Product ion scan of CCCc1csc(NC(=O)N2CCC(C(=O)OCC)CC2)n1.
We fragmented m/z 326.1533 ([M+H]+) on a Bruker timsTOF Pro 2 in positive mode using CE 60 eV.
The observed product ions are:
<pre>
67.0544   13
82.0649   7
84.0808   37
94.0654   7
110.0601   5
112.0098   9
112.0758   11
126.9959   7
140.0044   100
153.0128   6
169.0435   68
</pre>
CCS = 183.1
